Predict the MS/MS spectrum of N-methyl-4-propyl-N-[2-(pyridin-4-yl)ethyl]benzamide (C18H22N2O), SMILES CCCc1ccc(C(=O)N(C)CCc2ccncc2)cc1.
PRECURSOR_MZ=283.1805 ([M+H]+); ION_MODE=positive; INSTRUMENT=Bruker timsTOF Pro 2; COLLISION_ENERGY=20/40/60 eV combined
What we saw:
MZ=77.039|INT=5 MZ=78.034|INT=3 MZ=79.054|INT=3 MZ=91.054|INT=3 MZ=106.065|INT=100 MZ=147.081|INT=5 MZ=178.123|INT=12.
